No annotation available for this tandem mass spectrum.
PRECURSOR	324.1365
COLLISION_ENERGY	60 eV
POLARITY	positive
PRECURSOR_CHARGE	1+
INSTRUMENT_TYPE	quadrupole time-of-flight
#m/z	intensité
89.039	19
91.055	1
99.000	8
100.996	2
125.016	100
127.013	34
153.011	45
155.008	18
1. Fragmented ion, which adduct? [M+H]+
2. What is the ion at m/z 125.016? C7H6Cl+
3. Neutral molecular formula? C17H22ClNO3
4. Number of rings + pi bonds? 7
5. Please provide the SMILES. Cc1cc(Cl)ccc1C(=O)N1CCCC1C1COCCC1O
